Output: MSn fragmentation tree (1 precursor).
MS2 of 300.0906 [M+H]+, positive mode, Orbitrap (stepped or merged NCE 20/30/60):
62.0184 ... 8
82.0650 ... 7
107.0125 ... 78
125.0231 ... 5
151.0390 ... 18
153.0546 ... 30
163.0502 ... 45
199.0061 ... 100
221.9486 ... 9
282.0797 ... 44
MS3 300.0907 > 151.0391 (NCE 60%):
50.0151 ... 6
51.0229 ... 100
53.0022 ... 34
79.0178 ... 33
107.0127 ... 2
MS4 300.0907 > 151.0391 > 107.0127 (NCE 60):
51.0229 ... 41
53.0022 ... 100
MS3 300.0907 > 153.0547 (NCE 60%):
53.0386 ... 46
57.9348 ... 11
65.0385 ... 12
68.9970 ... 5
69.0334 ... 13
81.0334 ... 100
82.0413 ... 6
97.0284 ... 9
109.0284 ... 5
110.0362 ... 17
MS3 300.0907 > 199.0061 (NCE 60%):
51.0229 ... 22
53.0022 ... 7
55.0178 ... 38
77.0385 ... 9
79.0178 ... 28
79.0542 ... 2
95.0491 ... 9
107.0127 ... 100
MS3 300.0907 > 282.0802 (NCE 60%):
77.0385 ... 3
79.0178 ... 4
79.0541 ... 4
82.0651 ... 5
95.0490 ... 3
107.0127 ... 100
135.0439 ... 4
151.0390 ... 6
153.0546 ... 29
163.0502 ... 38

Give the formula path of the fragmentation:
C13H18NO5S+ -(C5H11NO)-> C8H7O4S+
C13H18NO5S+ -(H2O)-> C13H16NO4S+
Formula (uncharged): C13H17NO5S
Q: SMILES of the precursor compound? CC1(O)CCN(S(=O)(=O)c2ccc3c(c2)OCCO3)C1
